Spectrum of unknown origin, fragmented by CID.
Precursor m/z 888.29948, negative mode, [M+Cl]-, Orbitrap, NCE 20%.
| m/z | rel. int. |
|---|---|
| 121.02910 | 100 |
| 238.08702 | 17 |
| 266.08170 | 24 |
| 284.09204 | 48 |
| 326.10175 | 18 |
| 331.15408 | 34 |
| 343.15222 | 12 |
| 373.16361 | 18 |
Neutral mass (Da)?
853.3310
Precursor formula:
C47H51ClNO14-
Which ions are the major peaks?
284.09204 C16H14NO4-, 266.08170 C16H12NO3-, 121.02910 C7H5O2-
Peak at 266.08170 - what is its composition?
C16H12NO3-
Seeing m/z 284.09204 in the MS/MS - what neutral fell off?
C31H37ClO10
Neutral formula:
C47H51NO14
Based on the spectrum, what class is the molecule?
Prenol lipids / Diterpenoids
Which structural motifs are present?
ester; amide; ketone; alcohol; benzene ring
Proper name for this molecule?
7-Epitaxol
SMILES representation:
CC(=O)OC1C(=O)C2(C)C(O)CC3OCC3(OC(C)=O)C2C(OC(=O)c2ccccc2)C2(O)CC(OC(=O)C(O)C(NC(=O)c3ccccc3)c3ccccc3)C(C)=C1C2(C)C
Family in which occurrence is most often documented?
Taxaceae
